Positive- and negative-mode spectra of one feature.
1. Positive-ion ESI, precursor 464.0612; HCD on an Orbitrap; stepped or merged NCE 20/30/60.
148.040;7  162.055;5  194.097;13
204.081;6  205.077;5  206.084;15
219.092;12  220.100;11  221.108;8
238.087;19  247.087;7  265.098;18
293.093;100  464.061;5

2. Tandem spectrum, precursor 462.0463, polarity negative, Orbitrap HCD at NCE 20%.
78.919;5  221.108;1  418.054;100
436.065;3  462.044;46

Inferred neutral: 463.0539 from 464.0612 as [M+H]+, 463.0536 from 462.0463 as [M-H]-
Q: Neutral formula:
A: C23H18BrN3O3
Q: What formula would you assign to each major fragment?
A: from the [M-H]- precursor, 418.054 C22H17BrN3O-; 78.919 Br-
Q: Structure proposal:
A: Cc1cc(C=C(C#N)C(=O)Nc2cccc(Br)c2)c(C)n1-c1ccc(C(=O)O)cc1
